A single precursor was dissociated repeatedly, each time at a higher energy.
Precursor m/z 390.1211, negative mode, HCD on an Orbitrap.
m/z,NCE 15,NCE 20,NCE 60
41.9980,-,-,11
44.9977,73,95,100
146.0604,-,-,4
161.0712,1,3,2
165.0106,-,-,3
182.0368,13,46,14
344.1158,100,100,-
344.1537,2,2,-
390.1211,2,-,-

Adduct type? [M+HCOO]-. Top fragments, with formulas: 344.1158 C18H19ClN3O2-, 41.9980 CNO-. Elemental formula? C18H20ClN3O2. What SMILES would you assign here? Cn1nc2c(cc1=O)CC(NC(=O)CCc1cccc(Cl)c1)CC2.
